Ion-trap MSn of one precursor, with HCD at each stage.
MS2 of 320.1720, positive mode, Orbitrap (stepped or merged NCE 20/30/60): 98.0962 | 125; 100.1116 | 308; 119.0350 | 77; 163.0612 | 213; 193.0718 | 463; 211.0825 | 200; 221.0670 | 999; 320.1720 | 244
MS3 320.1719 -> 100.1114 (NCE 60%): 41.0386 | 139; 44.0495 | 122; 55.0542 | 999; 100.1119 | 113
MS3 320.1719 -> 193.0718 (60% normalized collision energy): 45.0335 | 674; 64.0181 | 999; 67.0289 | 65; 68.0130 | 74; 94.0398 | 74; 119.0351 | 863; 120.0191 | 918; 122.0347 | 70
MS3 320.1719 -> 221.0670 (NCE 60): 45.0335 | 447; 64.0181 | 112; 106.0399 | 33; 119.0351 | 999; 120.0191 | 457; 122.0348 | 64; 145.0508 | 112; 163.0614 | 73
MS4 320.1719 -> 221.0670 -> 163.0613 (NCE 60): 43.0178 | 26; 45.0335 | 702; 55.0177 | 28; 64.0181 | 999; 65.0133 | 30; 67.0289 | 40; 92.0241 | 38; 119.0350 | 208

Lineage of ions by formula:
C15H22N5O3+ -(C9H8N4O3)-> C6H14N+
C15H22N5O3+ -(C7H13NO)-> C8H9N4O2+
C15H22N5O3+ -(C6H13N)-> C9H9N4O3+ -(C2H2O2)-> C7H7N4O+
Precursor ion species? [M+H]+. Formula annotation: C15H21N5O3. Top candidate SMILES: C1CC(C)CCN1C(=O)Cn1cnc2c(cnn2CCO)c1=O.
